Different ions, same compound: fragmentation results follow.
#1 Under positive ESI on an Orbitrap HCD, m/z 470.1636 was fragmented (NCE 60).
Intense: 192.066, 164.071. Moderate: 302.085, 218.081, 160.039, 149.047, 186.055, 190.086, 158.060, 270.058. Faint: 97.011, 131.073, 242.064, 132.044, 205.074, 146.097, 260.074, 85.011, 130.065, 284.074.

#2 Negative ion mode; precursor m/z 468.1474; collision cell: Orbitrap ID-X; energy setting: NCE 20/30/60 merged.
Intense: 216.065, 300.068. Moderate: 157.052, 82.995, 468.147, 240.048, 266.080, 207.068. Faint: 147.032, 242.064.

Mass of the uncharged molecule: 469.1563 from 470.1636 as [M+H]+; 469.1547 from 468.1474 as [M-H]-.
Formula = C25H27NO6S
Fragments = from the [M+H]+ precursor, 302.085 C16H16NO3S+, 218.081 C12H12NO3+, 192.066 C10H10NO3+, 164.071 C9H10NO2+, 160.039 C9H6NO2+
Class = Organoheterocyclic compounds > Quinolines and derivatives > Phenylquinolines
Smiles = COC(=O)C1=C(C)NC2=C(C(=O)CC(c3cccs3)C2)C1c1ccc(OC)c(OC)c1OC
